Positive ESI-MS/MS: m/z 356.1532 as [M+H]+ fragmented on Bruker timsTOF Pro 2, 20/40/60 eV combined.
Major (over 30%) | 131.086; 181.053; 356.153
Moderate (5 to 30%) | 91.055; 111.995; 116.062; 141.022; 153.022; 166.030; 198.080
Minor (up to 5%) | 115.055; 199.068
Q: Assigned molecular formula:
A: C20H22ClN3O
Q: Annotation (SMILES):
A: O=C(Cc1ccc2c(c1)CCC2)NC1CCN(c2ncccc2Cl)C1
Q: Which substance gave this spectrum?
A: N-[1-(3-chloropyridin-2-yl)pyrrolidin-3-yl]-2-(2,3-dihydro-1H-inden-5-yl)acetamide
